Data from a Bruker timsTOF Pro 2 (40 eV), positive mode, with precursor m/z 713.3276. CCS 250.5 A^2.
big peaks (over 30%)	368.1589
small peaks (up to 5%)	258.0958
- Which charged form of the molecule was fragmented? [2M+Na]+
- What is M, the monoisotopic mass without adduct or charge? 345.1689
- Molecular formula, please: C18H23N3O4
- Which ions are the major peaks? 368.1589 C18H23N3NaO4+
